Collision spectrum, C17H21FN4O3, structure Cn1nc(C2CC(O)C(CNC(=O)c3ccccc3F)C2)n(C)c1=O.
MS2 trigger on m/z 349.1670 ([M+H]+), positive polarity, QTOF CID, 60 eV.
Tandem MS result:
123.0245	999 C7H4FO+
95.0295	460 C6H4F+
75.0233	75 C6H3+
77.0391	72 C6H5+
79.0543	53 C6H7+
126.0669	49
74.0155	44
114.0666	34 C4H8N3O+
94.0657	33 C6H8N+
176.0823	29 C9H10N3O+
177.0901	28
192.1144	27
180.1143	27
106.0656	23 C7H8N+
164.0828	21
CCS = 179.7
